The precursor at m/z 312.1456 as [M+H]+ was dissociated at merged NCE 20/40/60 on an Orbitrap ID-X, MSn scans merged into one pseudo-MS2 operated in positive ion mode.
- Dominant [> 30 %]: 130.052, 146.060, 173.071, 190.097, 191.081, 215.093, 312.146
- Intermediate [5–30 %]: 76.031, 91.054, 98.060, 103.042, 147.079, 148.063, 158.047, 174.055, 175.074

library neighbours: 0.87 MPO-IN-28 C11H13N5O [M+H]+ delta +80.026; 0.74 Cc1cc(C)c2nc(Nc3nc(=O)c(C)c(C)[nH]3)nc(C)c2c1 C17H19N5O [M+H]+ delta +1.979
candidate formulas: C16H17N5O2 (+0.3 ppm), C12H22FNO7 (+0.9 ppm), C11H17F4N5O (+4.5 ppm); 14 CHNOPSFCl formulas within 5 ppm
formula: C16H17N5O2
fragments: 190.097 C10H12N3O+; 173.071 C10H9N2O+; 158.047 C9H6N2O+; 147.079 C8H9N3+; 130.052 C8H6N2+
smiles: COc1ccc2c(C)nc(Nc3nc(=O)c(C)c(C)[nH]3)nc2c1
